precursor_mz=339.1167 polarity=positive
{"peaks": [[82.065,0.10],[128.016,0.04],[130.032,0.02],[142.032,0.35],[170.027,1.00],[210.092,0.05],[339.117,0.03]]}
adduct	[M+H]+
candidate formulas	C12H18N8S2 (-0.5 ppm), C19H18N2O2S (+1.6 ppm), C12H22ClF3O5 (-4.0 ppm); 40 CHNOPSFCl formulas within 5 ppm
formula	C19H18N2O2S
precursor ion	C19H19N2O2S+
fragments	210.092 C14H12NO+; 170.027 C7H8NO2S+; 142.032 C6H8NOS+; 128.016 C5H6NOS+
rdbe	12
groups	amide, thioether, benzene ring
smiles	Cc1nc(SCC(=O)N(c2ccccc2)c2ccccc2)oc1C
instrument	Orbitrap ID-X
collision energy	NCE 30%
